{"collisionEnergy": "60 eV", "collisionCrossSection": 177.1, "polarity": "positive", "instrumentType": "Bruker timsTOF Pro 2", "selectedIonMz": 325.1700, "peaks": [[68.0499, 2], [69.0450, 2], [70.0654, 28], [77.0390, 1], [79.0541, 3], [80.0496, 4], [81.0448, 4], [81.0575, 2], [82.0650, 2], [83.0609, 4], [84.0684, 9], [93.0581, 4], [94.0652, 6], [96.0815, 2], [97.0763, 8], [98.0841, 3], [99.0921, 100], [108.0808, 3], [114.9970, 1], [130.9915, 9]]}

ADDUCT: [M+H]+
NEUTRAL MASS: 324.1620
PRECURSOR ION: C15H25N4O2S+
FRAGMENTS: 99.0921 C5H11N2+, 84.0684 C4H8N2+, 70.0654 C4H8N+
FORMULA: C15H24N4O2S
RDBE: 6
GROUPS: tertiary amine; sulfonamide; piperazine; imidazole; alkyne
SMILES: C#CCCN1CCN(S(=O)(=O)c2cn(C(C)CC)cn2)CC1
